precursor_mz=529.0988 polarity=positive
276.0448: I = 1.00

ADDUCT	[2M+Na]+
FORMULA	C12H9F2NO3
INSTRUMENT	Bruker timsTOF Pro 2
COLLISION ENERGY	20 eV
CCS	224.0
